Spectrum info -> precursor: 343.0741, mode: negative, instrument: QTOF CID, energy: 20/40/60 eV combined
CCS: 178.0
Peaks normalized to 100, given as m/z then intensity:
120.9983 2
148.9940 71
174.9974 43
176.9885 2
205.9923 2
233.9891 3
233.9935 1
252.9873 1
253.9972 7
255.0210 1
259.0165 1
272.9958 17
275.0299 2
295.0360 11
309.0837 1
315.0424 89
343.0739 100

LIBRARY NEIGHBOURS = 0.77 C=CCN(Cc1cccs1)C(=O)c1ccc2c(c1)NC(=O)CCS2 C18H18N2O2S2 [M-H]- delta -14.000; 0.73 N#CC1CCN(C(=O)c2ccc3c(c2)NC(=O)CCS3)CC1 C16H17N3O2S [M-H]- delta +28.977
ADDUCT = [M-H]-
CANDIDATE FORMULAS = C14H14F2N2O6 (-1.8 ppm), C15H15F3N2O2S (+2.2 ppm), C15H18FO6P (-3.3 ppm), C11H22FN2O3PS2 (+5.9 ppm), C10H18F2N4O3S2 (+7.4 ppm); 112 CHNOPSFCl formulas within 10 ppm
FORMULA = C15H15F3N2O2S
PRECURSOR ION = C15H14F3N2O2S-
FRAGMENTS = 315.0424 C13H10F3N2O2S-, 295.0360 C13H9F2N2O2S-, 272.9958 C10H4F3N2O2S-, 253.9972 C10H4F2N2O2S-, 148.9940 C7H3NOS-
SMILES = C=CCN(CC(F)(F)F)C(=O)c1ccc2c(c1)NC(=O)CCS2
